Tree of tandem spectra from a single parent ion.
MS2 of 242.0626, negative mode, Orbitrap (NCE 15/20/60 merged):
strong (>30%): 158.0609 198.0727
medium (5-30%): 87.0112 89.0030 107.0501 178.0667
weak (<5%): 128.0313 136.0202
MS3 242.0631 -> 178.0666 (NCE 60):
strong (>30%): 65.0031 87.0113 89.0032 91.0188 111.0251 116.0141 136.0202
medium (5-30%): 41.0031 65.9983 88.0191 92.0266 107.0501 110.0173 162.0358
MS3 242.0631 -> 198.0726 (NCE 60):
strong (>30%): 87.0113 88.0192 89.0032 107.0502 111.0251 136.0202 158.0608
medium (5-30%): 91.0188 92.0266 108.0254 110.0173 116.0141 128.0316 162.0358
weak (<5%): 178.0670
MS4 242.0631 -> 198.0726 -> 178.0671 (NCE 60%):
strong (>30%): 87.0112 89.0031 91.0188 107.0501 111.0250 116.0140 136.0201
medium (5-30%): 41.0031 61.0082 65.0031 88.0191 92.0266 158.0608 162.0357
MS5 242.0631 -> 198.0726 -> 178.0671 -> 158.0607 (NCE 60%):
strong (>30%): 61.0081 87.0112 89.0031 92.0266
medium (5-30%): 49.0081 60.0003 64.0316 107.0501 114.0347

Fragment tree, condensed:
C11H10F2NO3- -(CHFO2)-> C10H9FNO-
C11H10F2NO3- -(CO2)-> C10H10F2NO- -(FH)-> C10H9FNO- -(FH)-> C10H8NO-
adduct	[M-H]-
formula	C11H11F2NO3
name	2,4-difluoro-5-(2-methylpropanamido)benzoic acid
smiles	CC(C)C(=O)Nc1cc(C(=O)O)c(F)cc1F
